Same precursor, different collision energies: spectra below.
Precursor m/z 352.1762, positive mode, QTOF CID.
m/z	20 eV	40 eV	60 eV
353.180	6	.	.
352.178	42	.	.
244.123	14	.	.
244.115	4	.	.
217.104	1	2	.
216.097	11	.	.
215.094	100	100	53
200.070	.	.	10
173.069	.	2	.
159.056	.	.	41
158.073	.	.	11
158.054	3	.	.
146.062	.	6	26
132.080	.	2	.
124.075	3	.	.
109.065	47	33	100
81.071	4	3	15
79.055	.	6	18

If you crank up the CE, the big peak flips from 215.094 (C11H11N4O+) to 109.065 (C7H9O+).
{"adduct": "[M+H]+", "fragments": "215.094 C11H11N4O+; 109.065 C7H9O+; 81.071 C6H9+; 79.055 C6H7+", "formula": "C19H21N5O2", "smiles": "Cc1ccc2c(c1)c(=O)n(C)c1nnc(CNC(C)c3ccc(C)o3)n21"}
